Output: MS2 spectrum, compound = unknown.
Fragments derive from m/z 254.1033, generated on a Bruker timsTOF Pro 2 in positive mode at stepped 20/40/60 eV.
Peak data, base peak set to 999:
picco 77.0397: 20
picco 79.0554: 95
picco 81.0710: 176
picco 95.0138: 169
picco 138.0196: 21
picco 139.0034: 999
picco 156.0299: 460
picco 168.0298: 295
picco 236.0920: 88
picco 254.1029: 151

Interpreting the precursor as [M+H]+ gives M = 254.1033 - 1.0073, i.e. 253.0960 Da.
A 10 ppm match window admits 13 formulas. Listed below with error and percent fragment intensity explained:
C12H15NO5 +4.0 ppm, 100%
C10H17F2NO2S +4.8 ppm, 93%
C7H16ClN5O3 +7.3 ppm, 87%
best_formula=C12H15NO5 ppm_error=+4.0 rdbe=6
Given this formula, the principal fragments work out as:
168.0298 C7H6NO4+, loss of C5H10O
156.0299 C6H6NO4+, loss of C6H10O
139.0034 C6H3O4+, loss of C6H13NO
95.0138 C5H3O2+, loss of C7H13NO3
81.0710 C6H9+, loss of C6H7NO5
Suggested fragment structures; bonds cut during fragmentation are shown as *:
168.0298 *CNC(=O)c1ccc(C(=O)O)o1
156.0299 *NC(=O)c1ccc(C(=O)O)o1
139.0034 *C(=O)c1ccc(C(=O)O)o1
Answer: 5-{[2-(oxolan-2-yl)ethyl]carbamoyl}furan-2-carboxylic acid; C12H15NO5; O=C(O)c1ccc(C(=O)NCCC2CCCO2)o1
